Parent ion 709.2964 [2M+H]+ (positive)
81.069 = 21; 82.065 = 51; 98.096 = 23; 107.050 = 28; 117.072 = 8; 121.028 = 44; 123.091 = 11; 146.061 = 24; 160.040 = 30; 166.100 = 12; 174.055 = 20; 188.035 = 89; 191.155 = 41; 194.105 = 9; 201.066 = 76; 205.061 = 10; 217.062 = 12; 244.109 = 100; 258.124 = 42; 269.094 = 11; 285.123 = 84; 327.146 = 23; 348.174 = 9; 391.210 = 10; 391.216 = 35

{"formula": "C17H18N6O3", "smiles": "O=C(c1cc(-c2cccc(O)c2)on1)N1CCC(Cc2nnn[nH]2)CC1", "instrument": "Bruker timsTOF Pro 2", "collision_energy": "60 eV", "ccs": "261.6"}
